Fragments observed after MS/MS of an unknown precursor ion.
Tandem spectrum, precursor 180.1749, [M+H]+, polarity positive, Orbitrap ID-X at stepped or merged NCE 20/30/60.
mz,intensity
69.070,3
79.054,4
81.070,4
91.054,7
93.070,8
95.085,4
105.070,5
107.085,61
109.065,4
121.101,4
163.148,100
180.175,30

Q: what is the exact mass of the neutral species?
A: 179.1674
Q: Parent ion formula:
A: C12H22N+
Q: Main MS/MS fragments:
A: 163.148 C12H19+; 121.101 C9H13+; 107.085 C8H11+; 105.070 C8H9+; 95.085 C7H11+; 93.070 C7H9+; 91.054 C7H7+
Q: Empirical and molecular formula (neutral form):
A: C12H21N
Q: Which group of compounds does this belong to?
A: Organonitrogen compounds / Amines
Q: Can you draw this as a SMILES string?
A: CC12CC3CC(C)(C1)CC(N)(C3)C2
Q: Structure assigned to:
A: Memantine
